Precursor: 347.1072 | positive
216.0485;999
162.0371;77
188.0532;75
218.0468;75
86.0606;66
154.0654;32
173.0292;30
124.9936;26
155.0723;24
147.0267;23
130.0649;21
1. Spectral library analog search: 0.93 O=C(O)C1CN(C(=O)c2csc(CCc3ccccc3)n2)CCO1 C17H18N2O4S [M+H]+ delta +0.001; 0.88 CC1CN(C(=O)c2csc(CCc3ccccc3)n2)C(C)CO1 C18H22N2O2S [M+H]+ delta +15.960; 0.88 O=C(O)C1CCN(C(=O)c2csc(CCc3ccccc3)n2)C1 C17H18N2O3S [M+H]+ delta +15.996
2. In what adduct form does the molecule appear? [M+H]+
3. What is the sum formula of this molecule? C17H18N2O4S
4. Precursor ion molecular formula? C17H19N2O4S+
5. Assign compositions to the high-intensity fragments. 216.0485 C12H10NOS+, 188.0532 C11H10NS+, 86.0606 C4H8NO+
6. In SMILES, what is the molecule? O=C(O)C1COCCN1C(=O)c1csc(CCc2ccccc2)n1
7. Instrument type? Bruker timsTOF Pro 2
8. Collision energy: 40 eV
9. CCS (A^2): 174.1
